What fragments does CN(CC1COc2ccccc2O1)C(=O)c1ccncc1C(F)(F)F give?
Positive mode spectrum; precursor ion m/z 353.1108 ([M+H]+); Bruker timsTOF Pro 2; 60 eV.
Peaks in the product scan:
over 30%: 146.0221 [C6H3F3N+]; 148.0376 [C6H5F3N+]. 5 to 30%: 91.0550; 119.0112; 121.0289 [C7H5O2+]; 126.0156; 128.0313; 147.0354; 174.0171 [C7H3F3NO+]. up to 5%: 77.0395; 103.0549; 142.0475; 161.0450; 176.0686; 229.0592 [C10H8F3N2O+].
